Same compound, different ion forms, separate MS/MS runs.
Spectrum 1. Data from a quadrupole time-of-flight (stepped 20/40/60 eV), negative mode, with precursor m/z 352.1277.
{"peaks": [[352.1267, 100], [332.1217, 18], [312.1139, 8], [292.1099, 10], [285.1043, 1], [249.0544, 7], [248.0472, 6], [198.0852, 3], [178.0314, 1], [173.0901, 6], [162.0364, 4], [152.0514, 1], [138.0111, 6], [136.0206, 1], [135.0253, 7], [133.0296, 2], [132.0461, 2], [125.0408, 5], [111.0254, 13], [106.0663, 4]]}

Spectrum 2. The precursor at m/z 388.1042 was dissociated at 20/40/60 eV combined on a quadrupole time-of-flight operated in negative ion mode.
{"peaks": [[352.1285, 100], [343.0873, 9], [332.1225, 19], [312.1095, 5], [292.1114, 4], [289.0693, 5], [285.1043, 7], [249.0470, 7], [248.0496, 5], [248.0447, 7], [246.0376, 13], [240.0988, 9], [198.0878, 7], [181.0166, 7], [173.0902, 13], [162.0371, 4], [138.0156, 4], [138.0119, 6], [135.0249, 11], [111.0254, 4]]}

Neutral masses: 353.1350 from 352.1277 as [M-H]-, 353.1348 from 388.1042 as [M+Cl]-.
Molecular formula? C17H18F3N3O2. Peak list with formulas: from the [M-H]- precursor, 332.1217 C17H16F2N3O2-; 312.1139 C17H15FN3O2-; 292.1099 C17H14N3O2-; 135.0253 C8H4FO-; 111.0254 C6H4FO-. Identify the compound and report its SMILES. CC(C)Cn1ncc(C(=O)NC2COc3cccc(F)c32)c1C(F)F.
